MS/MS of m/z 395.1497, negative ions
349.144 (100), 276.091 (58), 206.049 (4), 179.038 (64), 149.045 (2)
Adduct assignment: [M+HCOO]-
Neutral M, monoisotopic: 350.1510
Which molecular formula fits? C17H23ClN4O2
Main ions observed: 349.144 C17H22ClN4O2-; 276.091 C14H15ClN3O-; 179.038 C9H8ClN2-
Identify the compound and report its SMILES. CNC(=O)CC1(O)CCCN(Cc2nc3ccc(Cl)cc3n2C)C1
Which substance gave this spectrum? 2-{1-[(6-chloro-1-methyl-1H-1,3-benzodiazol-2-yl)methyl]-3-hydroxypiperidin-3-yl}-N-methylacetamide
Instrument: Bruker timsTOF Pro 2
Energy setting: 20 eV
CCS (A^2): 193.1
